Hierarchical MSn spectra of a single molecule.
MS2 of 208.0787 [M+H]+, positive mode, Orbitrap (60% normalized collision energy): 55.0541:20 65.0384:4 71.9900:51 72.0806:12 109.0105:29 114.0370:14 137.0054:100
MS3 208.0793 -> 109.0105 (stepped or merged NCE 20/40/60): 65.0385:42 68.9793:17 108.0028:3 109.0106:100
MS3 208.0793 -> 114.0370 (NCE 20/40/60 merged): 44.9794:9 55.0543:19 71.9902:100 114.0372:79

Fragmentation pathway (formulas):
C11H14NOS+ -(C5H9NO)-> C6H5S+
C11H14NOS+ -(C6H6O)-> C5H8NS+
- Molecular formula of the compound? C11H13NOS
- What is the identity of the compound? K-Ras-IN-1
- Annotation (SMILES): Oc1ccccc1C(=S)N1CCCC1
